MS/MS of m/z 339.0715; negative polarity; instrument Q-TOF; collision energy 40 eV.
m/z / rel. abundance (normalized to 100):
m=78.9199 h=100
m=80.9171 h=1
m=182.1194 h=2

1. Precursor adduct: [M-H]-
2. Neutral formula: C15H21BrN2O2
3. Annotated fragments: 78.9199 Br-
4. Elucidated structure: CC(CO)(NC(=O)c1ccncc1Br)C1CCCCC1
